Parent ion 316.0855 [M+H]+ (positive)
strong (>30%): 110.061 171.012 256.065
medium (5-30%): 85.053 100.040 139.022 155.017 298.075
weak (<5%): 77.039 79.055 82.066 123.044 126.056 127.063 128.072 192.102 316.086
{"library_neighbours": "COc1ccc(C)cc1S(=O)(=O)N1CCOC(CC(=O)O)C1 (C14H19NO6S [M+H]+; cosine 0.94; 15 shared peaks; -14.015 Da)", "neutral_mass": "315.0777", "candidate_formulas": "C13H17NO6S (+1.8 ppm), C15H14N3O3P (+3.0 ppm), C12H20Cl2FNO3 (-7.0 ppm), C19H10FN3O (-8.1 ppm); 56 CHNOPSFCl formulas within 10 ppm", "formula": "C13H17NO6S", "diagnostic_ions": "77.039 = phenyl", "smiles": "COc1ccccc1S(=O)(=O)N1CCOC(CC(=O)O)C1", "instrument": "Bruker timsTOF Pro 2", "collision_energy": "20 eV", "ccs": "160.9"}
